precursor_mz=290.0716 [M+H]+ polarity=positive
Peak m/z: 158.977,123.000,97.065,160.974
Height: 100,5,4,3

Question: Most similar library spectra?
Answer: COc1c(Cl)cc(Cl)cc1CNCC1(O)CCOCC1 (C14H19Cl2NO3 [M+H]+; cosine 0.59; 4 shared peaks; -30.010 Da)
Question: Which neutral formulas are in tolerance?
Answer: C9H18ClFNO4P (-1.0 ppm), C13H17Cl2NO2 (+2.4 ppm), C11H13ClF5N (-4.7 ppm), C14H9F2N3O2 (-6.8 ppm), C13H12N3O3P (+9.3 ppm); 46 CHNOPSFCl formulas within 10 ppm
Question: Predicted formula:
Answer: C13H17Cl2NO2
Question: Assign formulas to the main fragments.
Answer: 158.977 C7H5Cl2+, 123.000 C7H4Cl+, 97.065 C6H9O+
Question: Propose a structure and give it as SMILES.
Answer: OC1(CNCc2cc(Cl)cc(Cl)c2)CCOCC1
Question: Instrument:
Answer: Bruker timsTOF Pro 2
Question: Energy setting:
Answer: 40 eV
Question: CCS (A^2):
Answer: 171.2
